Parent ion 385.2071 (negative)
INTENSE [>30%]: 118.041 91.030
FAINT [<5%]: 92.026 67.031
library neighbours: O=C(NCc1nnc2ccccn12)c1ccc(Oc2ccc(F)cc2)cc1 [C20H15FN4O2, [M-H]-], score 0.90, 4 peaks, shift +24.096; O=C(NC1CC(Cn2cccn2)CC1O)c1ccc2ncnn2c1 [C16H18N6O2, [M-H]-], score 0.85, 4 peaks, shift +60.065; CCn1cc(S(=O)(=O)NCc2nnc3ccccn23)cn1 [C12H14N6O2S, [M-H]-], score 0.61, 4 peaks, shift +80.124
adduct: [M-H]-
neutral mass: 386.2140
formula: C21H30N4OS
fragments: 118.041 C6H4N3-
smiles: CSCCC(NC(=O)C1CCC2CCCCC2C1)c1nnc2ccccn12
instrument: Bruker timsTOF Pro 2
collision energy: 60 eV
ccs: 200.5
